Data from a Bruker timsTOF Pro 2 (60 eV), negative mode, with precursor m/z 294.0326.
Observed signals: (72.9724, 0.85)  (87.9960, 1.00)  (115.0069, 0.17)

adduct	[M-H]-
neutral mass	295.0394
formula	C9H14ClN3O4S
fragments	115.0069 C4H4ClN2-
smiles	CC(C)N(CC(=O)O)S(=O)(=O)c1c(Cl)cnn1C
